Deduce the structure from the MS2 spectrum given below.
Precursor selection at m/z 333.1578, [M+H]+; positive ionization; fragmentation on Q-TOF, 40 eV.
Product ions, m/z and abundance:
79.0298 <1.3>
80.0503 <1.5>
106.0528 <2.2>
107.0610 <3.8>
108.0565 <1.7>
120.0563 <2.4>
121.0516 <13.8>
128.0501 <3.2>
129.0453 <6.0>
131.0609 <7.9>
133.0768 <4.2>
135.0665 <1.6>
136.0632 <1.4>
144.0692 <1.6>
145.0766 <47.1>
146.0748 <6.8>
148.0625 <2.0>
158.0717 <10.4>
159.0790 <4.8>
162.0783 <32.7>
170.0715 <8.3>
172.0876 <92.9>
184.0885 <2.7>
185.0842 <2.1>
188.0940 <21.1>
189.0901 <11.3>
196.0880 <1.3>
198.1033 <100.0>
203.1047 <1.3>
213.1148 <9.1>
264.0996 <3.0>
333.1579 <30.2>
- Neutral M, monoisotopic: 332.1498
- formula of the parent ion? C17H17N8+
- Write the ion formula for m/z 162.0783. C7H8N5+
- m/z 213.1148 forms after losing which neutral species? C5H4N4
- Which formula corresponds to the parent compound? C17H16N8
- What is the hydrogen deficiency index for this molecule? 14
- Propose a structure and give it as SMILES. c1ccc2c(N3CCN(c4ccc5nncn5n4)CC3)ncnc2c1
